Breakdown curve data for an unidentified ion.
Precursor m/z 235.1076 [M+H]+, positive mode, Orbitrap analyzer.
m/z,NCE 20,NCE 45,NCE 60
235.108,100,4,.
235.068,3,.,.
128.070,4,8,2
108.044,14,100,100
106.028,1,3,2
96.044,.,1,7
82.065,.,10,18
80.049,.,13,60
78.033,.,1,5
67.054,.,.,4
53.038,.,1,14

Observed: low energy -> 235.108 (C12H15N2O3+) base peak; high energy -> 108.044 (C6H6NO+) base peak.
Q: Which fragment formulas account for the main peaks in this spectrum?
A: 108.044 C6H6NO+, 82.065 C5H8N+, 80.049 C5H6N+, 53.038 C4H5+
Q: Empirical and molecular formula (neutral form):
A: C12H14N2O3
Q: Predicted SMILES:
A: O=C(O)C1CCN(C(=O)c2cccnc2)CC1
